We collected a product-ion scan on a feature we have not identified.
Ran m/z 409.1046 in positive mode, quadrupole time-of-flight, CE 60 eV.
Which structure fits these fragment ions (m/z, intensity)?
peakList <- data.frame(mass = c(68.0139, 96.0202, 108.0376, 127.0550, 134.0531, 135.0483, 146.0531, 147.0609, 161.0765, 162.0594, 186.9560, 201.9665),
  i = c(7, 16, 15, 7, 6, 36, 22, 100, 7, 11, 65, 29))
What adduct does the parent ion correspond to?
[M+H]+
Fragment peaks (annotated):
201.9665 C7H6BrFN+, 186.9560 C7H5BrF+, 96.0202 C3H2N3O+
Loss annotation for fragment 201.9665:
C11H17N3O
Chemical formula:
C18H22BrFN4O
What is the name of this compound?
N-[1-(3-bromo-5-fluorophenyl)-2-cyclopropylethyl]-1-tert-butyl-1H-1,2,3-triazole-4-carboxamide
Top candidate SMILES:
CC(C)(C)n1cc(C(=O)NC(CC2CC2)c2cc(F)cc(Br)c2)nn1
